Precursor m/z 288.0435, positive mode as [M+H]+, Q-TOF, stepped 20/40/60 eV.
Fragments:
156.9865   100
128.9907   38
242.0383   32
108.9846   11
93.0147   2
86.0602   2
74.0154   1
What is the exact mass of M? 287.0361. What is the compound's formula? C12H11ClFNO4. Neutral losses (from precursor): CH2O2 (formic acid (or H2O + CO)) to 242.0383. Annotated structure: O=C(O)C1COCCN1C(=O)c1cc(Cl)ccc1F. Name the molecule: 4-(5-chloro-2-fluorobenzoyl)morpholine-3-carboxylic acid.
